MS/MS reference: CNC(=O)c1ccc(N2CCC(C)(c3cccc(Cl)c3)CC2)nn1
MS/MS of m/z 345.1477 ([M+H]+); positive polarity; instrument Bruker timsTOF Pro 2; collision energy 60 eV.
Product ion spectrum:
mass:165.0774 y:1.00 ann:C7H9N4O+
mass:125.0158 y:0.76 ann:C7H6Cl+
mass:130.0774 y:0.51 ann:C10H10+
mass:129.0700 y:0.40 ann:C10H9+
mass:108.0560 y:0.39 ann:C5H6N3+
mass:79.0299 y:0.34 ann:C4H3N2+
mass:115.0547 y:0.33 ann:C9H7+
mass:128.0627 y:0.31 ann:C10H8+
mass:116.0617 y:0.29 ann:C9H8+
mass:119.0610 y:0.24 ann:C7H7N2+
mass:95.0611 y:0.22
mass:179.0903 y:0.22
mass:83.0609 y:0.19
mass:109.0635 y:0.19
mass:143.0859 y:0.17 ann:C11H11+
mass:151.0315 y:0.16 ann:C9H8Cl+
mass:103.0546 y:0.14 ann:C8H7+
mass:78.0347 y:0.14
mass:92.0499 y:0.12
mass:81.0453 y:0.12 ann:C4H5N2+
